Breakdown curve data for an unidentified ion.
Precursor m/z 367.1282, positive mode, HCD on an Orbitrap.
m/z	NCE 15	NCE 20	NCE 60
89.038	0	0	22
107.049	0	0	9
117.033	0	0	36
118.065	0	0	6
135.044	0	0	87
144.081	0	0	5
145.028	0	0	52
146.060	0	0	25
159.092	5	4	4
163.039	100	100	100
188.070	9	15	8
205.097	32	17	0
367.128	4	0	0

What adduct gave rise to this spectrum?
[M+H]+
Proposed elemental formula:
C20H18N2O5
Structural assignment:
O=C(C=Cc1ccc(O)c(O)c1)NC(Cc1c[nH]c2ccccc12)C(=O)O
Molecule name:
N-Caffeoyltryptophan
Predominant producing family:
Rubiaceae
